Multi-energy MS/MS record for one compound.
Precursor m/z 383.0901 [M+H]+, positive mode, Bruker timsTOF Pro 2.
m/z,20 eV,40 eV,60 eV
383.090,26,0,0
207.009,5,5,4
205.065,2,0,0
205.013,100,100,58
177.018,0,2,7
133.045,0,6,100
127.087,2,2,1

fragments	205.013 C11H6FOS+
formula	C17H19FN2O3S2
smiles	c1cc(-c2ccccc2F)sc1C(=O)N1CCCC(NS(C)(=O)=O)C1
